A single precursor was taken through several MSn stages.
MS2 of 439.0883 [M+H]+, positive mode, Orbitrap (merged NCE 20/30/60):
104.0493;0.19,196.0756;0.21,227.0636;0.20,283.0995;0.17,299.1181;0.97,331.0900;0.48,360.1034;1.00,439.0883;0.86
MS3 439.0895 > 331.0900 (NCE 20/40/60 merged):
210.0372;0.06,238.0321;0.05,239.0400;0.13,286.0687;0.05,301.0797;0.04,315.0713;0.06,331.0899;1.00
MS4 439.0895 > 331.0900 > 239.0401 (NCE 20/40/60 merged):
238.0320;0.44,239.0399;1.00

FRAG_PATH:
C21H19N4O3S2+ -(CH4N2O2S)-> C20H15N2OS+
Question: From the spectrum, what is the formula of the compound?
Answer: C21H18N4O3S2
Question: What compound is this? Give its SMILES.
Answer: CS(=O)(=O)N1N=C(c2ccco2)CC1c1cn(-c2ccccc2)nc1-c1cccs1
